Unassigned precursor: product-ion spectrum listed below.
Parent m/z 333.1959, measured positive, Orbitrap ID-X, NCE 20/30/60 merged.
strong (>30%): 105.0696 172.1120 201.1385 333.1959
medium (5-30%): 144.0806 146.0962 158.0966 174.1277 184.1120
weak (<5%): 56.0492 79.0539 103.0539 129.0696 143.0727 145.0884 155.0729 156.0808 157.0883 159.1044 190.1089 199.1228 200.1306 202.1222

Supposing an [M+H]+ ion, M works out to 333.1959 - 1.0073 = 332.1886 Da.
Tolerance 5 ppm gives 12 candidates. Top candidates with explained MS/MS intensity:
C12H22F2N8O +0.5 ppm, 77%
C22H24N2O -0.7 ppm, 99%
C15H21FN8 +3.9 ppm, 99%
C19H25FN2O2 -4.2 ppm, 99%
Candidates C22H24N2O and C15H21FN8 explain the spectrum equally; C22H24N2O is correct (-0.7 ppm, RDBE 12).
Taking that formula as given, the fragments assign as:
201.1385 C13H17N2+, loss of C9H8O
184.1120 C13H14N+, loss of C9H11NO
174.1277 C12H16N+, loss of C10H9NO
172.1120 C12H14N+, loss of C10H11NO
158.0966 C11H12N+, loss of C11H13NO
146.0962 C10H12N+, loss of C12H13NO
145.0884 C10H11N+, loss of C12H14NO
144.0806 C10H10N+, loss of C12H15NO
105.0696 C8H9+, loss of C14H16N2O
Suggested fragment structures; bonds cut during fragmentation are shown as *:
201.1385 *N1CCc2cn(CC)c3cccc(c23)C1
184.1120 *CCc1cn(CC)c2cccc(C*)c12
146.0962 *c1cccc2c1c(*)cn2CC
145.0884 *c1cccc2c1c(*)cn2CC
This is 1-(1-ETHYL-1,3,4,6-TETRAHYDRO-5H-AZEPINO[5,4,3-CD]INDOL-5-YL)-2-(2-METHYLPHENYL)-1-ETHANONE (C22H24N2O): CCn1cc2c3c(cccc31)CN(C(=O)Cc1ccccc1C)CC2
